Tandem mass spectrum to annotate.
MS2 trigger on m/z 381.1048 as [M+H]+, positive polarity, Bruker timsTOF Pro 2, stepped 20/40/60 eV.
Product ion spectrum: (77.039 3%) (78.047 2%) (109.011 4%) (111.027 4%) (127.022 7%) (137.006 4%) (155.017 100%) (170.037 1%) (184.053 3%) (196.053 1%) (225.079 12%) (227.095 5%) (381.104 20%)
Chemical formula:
C18H21ClN2O3S
Assigned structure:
COc1ccc(Cl)c(N2CCN(Cc3cc(C(=O)O)sc3C)CC2)c1
Compound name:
4-{[4-(2-chloro-5-methoxyphenyl)piperazin-1-yl]methyl}-5-methylthiophene-2-carboxylic acid
